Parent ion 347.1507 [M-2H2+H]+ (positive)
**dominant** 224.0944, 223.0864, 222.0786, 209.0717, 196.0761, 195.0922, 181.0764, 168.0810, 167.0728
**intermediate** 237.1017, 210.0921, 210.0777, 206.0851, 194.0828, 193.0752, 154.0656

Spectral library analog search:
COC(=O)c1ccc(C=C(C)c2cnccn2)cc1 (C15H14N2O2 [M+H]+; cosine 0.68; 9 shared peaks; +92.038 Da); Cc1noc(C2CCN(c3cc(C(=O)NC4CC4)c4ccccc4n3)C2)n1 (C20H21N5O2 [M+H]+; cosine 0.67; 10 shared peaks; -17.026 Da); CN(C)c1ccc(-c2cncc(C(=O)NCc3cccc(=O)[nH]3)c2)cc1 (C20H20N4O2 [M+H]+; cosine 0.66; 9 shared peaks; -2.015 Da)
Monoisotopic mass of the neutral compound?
350.1743
What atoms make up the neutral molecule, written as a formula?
C20H22N4O2
Give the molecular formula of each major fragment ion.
224.0944 C14H12N2O+; 223.0864 C14H11N2O+; 195.0922 C13H11N2+; 181.0764 C12H9N2+; 167.0728 C12H9N+
Enter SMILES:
COc1ccc2[nH]cc(C3=CCN(Cc4nc(C5CC5)no4)CC3)c2c1
Which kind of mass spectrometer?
Bruker timsTOF Pro 2
CE:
60 eV
Collision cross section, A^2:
191.0
